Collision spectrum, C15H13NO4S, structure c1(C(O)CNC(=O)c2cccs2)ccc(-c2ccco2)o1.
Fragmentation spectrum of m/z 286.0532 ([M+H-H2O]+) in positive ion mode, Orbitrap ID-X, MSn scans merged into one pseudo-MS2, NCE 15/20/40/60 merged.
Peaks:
> 30 %: 110.990 [C5H3OS+] | 5–30 %: 82.995 [C4H3S+],130.065 [C9H8N+],158.060 [C10H8NO+],286.053 [C15H12NO3S+] | ≤ 5 %: 77.038,95.049 [C6H7O+],103.054 [C8H7+],105.033 [C7H5O+],152.016 [C7H6NOS+],159.044 [C10H7O2+],161.023 [C9H5O3+],202.050 [C11H8NO3+]
